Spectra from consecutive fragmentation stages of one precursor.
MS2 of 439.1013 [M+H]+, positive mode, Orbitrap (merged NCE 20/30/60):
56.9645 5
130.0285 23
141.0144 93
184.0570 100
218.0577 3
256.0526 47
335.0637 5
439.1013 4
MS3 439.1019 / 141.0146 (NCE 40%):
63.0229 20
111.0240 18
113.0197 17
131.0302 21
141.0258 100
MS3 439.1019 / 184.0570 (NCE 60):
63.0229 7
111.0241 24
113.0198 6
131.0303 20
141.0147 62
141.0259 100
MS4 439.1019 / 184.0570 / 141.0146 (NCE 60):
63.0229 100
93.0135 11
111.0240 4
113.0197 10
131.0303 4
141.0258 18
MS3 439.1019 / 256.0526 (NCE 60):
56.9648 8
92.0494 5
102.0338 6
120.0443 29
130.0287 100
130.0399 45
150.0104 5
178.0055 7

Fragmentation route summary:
C24H18ClF2N2O2+, minus C17H15ClN2O gives C7H3F2O+
C24H18ClF2N2O2+, minus C15H10ClNO gives C9H8F2NO+, minus C2H5N gives C7H3F2O+
C24H18ClF2N2O2+, minus C9H7F2NO gives C15H11ClNO+
- Based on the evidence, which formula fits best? C24H17ClF2N2O2
- What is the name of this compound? (R)-VU 6008667
- What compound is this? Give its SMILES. c1(F)cc(C(=O)N2CCN3C(=O)c4ccccc4C23c2ccc(Cl)c(C)c2)ccc1F
